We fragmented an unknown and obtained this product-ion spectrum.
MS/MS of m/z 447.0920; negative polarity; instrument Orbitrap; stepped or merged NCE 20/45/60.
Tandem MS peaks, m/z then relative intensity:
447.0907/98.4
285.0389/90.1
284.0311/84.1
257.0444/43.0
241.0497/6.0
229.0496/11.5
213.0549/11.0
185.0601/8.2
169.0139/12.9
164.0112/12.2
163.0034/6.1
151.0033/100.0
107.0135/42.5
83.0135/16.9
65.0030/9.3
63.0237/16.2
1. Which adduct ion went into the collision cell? [M-H]-
2. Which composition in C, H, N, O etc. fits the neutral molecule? C21H20O11
3. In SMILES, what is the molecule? O=c1c(O)c(-c2ccc(O)cc2)oc2cc(OC3OC(CO)C(O)C(O)C3O)cc(O)c12
